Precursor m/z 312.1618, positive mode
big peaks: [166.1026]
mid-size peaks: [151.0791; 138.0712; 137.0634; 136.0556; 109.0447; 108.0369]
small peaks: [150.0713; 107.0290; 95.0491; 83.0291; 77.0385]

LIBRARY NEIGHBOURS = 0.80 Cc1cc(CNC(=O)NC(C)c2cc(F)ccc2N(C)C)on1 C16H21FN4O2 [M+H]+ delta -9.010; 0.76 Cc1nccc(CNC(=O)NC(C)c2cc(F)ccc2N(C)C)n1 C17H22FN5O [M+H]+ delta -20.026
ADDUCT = [M+H]+
FORMULA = C17H18FN5
SMILES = c1ccccc1-n1nnnc1C(C)Nc1ccc(F)c(CC)c1
INSTRUMENT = Orbitrap ID-X, MSn scans merged into one pseudo-MS2
COLLISION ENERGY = stepped or merged NCE 15/20/40/60
